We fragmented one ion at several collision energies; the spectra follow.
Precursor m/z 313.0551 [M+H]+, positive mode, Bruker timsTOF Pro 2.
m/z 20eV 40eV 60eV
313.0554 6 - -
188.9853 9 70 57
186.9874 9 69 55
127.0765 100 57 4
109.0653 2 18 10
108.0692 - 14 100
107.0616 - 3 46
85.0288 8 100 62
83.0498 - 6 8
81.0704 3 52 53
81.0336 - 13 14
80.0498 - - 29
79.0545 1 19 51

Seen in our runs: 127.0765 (C7H11O2+) tops the low-energy scan, 108.0692 (C6H8N2+) tops the high-energy scan.
Question: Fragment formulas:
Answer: 186.9874 C6H8BrN2+, 127.0765 C7H11O2+, 109.0653 C7H9O+, 108.0692 C6H8N2+, 107.0616 C6H7N2+, 85.0288 C4H5O2+, 81.0704 C6H9+, 81.0336 C5H5O+
Question: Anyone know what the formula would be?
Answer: C13H17BrN2O2
Question: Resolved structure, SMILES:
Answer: n1cc(C)cc(Br)c1NC(=O)CCC1CCCO1
